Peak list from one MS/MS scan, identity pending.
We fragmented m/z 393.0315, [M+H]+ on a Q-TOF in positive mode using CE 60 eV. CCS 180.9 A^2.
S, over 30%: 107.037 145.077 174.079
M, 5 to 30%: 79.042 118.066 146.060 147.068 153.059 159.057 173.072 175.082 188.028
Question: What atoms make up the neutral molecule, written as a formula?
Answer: C17H13ClN2O5S
Question: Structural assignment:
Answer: O=C(O)c1ccc(S(=O)(=O)Nc2ccc3oc(C4CC4)nc3c2)cc1Cl
Question: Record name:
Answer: 2-chloro-4-[(2-cyclopropyl-1,3-benzoxazol-5-yl)sulfamoyl]benzoic acid
